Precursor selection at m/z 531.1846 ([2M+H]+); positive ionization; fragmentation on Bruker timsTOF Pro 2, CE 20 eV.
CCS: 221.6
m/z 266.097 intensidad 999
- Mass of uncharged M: 265.0885
- Which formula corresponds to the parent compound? C12H15N3O2S
- What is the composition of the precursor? C24H31N6O4S2+
- double_bond_equivalents: 7
